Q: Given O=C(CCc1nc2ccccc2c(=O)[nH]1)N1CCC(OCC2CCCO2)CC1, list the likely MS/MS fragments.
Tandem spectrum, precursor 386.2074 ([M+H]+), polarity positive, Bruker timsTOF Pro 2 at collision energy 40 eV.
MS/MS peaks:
{"data": [[84.081,24],[173.072,24],[186.149,4],[201.067,100]]}
